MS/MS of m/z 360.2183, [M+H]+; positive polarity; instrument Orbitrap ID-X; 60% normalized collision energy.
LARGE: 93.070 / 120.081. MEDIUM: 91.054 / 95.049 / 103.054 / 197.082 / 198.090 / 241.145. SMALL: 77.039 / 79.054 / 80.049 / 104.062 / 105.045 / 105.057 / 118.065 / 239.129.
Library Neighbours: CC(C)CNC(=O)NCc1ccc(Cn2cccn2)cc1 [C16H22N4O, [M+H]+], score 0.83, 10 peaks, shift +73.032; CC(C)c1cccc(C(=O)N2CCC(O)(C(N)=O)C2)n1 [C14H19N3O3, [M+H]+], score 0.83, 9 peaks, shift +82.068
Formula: C22H25N5
Fragments: 241.145 C14H17N4+; 198.090 C11H10N4+; 197.082 C11H9N4+; 120.081 C8H10N+; 103.054 C8H7+; 93.070 C7H9+; 91.054 C7H7+; 79.054 C6H7+
Class: Imidazoquinolines
Smiles: CCCCc1nc2c(N)nc3ccccc3c2n1Cc1ccc(CN)cc1
Name: TLR7/8 agonist 1
